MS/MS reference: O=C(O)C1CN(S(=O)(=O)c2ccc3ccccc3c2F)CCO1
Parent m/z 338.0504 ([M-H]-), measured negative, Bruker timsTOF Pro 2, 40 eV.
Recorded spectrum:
abundant [above 30% of base peak]:
127.0549 191.0174 274.0548
less abundant [5-30%]:
143.0497 145.0452 166.0658 204.0127 224.0186 230.0284 294.0609
